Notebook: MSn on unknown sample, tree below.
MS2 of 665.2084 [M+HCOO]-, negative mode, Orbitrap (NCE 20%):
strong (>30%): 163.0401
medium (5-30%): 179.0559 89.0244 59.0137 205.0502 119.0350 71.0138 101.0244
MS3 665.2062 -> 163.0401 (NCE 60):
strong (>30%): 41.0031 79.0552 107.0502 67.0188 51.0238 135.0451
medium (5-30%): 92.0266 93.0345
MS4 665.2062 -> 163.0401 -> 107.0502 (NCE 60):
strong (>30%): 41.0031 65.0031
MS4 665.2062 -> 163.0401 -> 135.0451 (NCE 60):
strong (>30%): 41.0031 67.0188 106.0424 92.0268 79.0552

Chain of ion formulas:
C31H37O16- -(C22H30O13)-> C9H7O3- -(C2O2)-> C7H7O-
C31H37O16- -(C22H30O13)-> C9H7O3- -(CO)-> C8H7O2-
Suggest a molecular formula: C30H36O14
What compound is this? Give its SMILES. CC1=CC(=O)C2(OC3OC(C)C(O)C(O)C3OC(=O)C=Cc3ccccc3)C=COC(OC3OC(CO)C(O)C(O)C3O)C12
